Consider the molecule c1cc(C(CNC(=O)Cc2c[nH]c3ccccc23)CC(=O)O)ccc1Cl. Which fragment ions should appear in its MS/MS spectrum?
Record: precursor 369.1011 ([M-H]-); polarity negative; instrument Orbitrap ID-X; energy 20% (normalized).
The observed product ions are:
- intense, >30%: 369.0984 [C20H18ClN2O3-], 212.0465 [C10H11ClNO2-], 153.0098
- moderate, 5-30%: 325.1089 [C19H18ClN2O-], 195.0201, 185.0704, 173.0705 [C10H9N2O-], 151.0306
- faint, <5%: 351.0877 [C20H16ClN2O2-], 156.0441, 139.0307, 41.9979 [CNO-], 41.0027 [C2HO-]
